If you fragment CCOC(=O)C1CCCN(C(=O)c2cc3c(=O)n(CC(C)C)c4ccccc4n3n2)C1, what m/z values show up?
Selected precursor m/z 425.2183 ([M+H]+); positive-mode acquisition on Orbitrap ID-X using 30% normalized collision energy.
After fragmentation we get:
+++ (>30%) at m/z 286.118.
++ (5-30%) at m/z 268.108 / 379.176 / 425.218.
+ (<5%) at m/z 351.181.
